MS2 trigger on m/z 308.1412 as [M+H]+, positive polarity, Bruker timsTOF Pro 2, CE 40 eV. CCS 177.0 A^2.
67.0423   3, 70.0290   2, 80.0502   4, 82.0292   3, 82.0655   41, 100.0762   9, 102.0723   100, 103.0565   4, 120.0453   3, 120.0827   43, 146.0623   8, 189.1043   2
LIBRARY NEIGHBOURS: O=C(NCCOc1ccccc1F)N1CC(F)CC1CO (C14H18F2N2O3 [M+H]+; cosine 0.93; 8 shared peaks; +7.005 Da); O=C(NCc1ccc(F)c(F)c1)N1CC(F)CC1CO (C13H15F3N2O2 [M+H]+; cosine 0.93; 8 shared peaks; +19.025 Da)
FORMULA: C15H18FN3O3
SMILES: N#Cc1ccc(OCCNC(=O)N2CC(F)CC2CO)cc1
NAME: N-[2-(4-cyanophenoxy)ethyl]-4-fluoro-2-(hydroxymethyl)pyrrolidine-1-carboxamide
